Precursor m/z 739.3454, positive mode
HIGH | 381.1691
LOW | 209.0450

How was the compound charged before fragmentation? [2M+Na]+
Which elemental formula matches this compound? C22H22N4O
Assigned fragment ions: 381.1691 C22H22N4NaO+
Identify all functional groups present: amide, benzene ring
Proposed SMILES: C1(c2ccccc2)N(C(=O)c2nnc3ccccc3n2)CC12CCCCC2
Instrument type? Bruker timsTOF Pro 2
CE: 40 eV
CCS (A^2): 283.2
